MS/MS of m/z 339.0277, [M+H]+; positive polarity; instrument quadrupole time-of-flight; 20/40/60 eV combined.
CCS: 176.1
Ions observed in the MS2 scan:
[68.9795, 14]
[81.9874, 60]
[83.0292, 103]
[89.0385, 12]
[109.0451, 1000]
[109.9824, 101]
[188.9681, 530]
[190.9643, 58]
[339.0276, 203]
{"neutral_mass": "338.0195", "fragments": "109.0451 C7H6F+, 81.9874 C4H2S+", "formula": "C14H11FN2O3S2", "rdbe": "10", "name": "3-[(2-fluorophenyl)methyl]-5-(5-methanesulfonylthiophen-3-yl)-1,2,4-oxadiazole", "smiles": "CS(=O)(=O)c1cc(-c2nc(Cc3ccccc3F)no2)cs1"}
